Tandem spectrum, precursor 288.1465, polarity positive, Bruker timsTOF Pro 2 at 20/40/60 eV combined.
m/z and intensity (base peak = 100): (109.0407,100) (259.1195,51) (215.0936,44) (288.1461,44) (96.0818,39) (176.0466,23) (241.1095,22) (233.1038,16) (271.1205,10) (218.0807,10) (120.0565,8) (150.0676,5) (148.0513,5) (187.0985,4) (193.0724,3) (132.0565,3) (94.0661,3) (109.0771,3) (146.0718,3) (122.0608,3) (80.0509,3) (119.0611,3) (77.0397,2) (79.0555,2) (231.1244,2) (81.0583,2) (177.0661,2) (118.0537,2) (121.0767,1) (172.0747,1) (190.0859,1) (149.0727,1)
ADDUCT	[M+H]+
CANDIDATE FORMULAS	C11H18FN5O3 (-0.5 ppm), C14H17N5O2 (+3.5 ppm), C10H22FNO7 (+4.2 ppm), C9H17F4N5O (+8.0 ppm), C13H21NO6 (+8.1 ppm); 19 CHNOPSFCl formulas within 10 ppm
FORMULA	C14H17N5O2
SMILES	Cn1ccc(-c2cc(C(=O)NC3CC4(C3)CC4N)no2)n1
